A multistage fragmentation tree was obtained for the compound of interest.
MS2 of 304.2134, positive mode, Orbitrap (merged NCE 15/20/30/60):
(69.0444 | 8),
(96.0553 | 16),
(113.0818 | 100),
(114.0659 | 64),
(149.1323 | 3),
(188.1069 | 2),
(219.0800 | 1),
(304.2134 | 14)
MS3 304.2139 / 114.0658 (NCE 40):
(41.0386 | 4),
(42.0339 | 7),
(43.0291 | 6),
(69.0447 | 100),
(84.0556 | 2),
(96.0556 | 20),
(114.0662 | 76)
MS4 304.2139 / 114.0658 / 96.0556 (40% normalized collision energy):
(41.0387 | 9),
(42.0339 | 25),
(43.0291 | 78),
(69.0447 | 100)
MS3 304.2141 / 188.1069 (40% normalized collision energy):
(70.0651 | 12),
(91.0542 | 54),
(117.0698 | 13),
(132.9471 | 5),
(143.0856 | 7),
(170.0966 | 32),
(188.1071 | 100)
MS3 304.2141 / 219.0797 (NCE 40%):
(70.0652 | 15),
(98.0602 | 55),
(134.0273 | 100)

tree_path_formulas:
C16H26N5O+, minus C4H12N4 gives C12H14NO+
{"adduct": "[M+H]+", "formula": "C16H25N5O", "smiles": "Cn1cnc(CNC(=O)NCC2C3CC4CC(C3)CC2C4)n1", "name": "1-[(adamantan-2-yl)methyl]-3-[(1-methyl-1H-1,2,4-triazol-3-yl)methyl]urea"}
